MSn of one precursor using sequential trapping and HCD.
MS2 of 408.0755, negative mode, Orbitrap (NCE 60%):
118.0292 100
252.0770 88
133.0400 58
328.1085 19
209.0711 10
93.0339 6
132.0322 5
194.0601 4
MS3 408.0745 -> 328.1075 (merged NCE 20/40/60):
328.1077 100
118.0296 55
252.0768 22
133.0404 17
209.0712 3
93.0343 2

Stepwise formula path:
C21H15ClN3O4- -(CHClO2)-> C20H14N3O2-
Q: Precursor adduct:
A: [M+Cl]-
Q: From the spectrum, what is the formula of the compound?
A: C21H15N3O4
Q: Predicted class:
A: Triazoles
Q: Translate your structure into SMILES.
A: O=C(O)c1ccc(-n2nc(-c3ccccc3O)nc2-c2ccccc2O)cc1
Q: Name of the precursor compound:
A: Deferasirox
